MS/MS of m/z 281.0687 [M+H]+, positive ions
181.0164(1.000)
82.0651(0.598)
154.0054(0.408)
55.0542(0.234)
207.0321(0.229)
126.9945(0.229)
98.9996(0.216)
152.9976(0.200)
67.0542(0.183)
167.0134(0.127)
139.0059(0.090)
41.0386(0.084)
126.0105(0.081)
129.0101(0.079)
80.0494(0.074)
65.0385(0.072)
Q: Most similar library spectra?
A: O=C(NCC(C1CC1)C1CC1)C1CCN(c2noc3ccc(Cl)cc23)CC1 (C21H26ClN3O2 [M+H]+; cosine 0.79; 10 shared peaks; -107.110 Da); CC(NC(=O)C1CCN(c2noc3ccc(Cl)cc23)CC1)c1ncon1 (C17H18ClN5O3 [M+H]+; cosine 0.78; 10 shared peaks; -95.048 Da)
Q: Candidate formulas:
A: C13H13ClN2O3 (-0.2 ppm), C12H13N2O4P (+0.5 ppm), C12H5FN8 (-2.5 ppm), C7H14ClN6O2P (+3.5 ppm); 23 CHNOPSFCl formulas within 5 ppm
Q: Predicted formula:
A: C13H13ClN2O3
Q: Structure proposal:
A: n1oc2ccc(Cl)cc2c1N1CCC(C(=O)O)CC1
Q: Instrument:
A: Orbitrap ID-X
Q: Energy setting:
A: 60% (normalized)
